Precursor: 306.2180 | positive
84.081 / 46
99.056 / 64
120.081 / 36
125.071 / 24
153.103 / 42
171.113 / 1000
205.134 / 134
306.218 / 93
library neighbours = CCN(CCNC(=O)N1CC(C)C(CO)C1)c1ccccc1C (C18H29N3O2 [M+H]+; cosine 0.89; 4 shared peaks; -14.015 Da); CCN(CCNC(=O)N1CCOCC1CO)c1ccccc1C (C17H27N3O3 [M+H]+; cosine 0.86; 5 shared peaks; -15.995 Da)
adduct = [M+H]+
neutral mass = 305.2103
formula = C17H27N3O2
smiles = C(=O)(NCCN(CC)c1ccccc1C)N1CCC(O)CC1
instrument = Bruker timsTOF Pro 2
collision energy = 20/40/60 eV combined
ccs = 176.0
